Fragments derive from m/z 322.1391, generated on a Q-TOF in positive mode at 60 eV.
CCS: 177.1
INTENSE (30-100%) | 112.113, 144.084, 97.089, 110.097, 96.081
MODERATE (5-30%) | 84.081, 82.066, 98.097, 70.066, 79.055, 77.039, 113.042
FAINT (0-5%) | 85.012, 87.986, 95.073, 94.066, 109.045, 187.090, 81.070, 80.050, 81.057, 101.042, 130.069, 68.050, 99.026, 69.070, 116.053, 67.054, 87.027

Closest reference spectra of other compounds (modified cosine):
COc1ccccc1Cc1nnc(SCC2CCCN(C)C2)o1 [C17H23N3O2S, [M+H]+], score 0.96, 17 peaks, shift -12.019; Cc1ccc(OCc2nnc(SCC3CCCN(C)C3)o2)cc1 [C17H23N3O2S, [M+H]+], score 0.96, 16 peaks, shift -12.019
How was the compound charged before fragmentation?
[M+H]+
Which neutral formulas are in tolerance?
C16H20FN3OS (+2.2 ppm), C14H25FNO2PS (-2.9 ppm), C10H20ClF4N5 (-7.8 ppm), C8H19ClF3N7O (+8.3 ppm); 40 CHNOPSFCl formulas within 10 ppm
Based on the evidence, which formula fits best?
C16H20FN3OS
Which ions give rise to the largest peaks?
144.084 C7H14NS+, 112.113 C7H14N+, 110.097 C7H12N+, 97.089 C6H11N+, 96.081 C6H10N+
Report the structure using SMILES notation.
CN1CCCC(CSc2nnc(Cc3ccccc3F)o2)C1
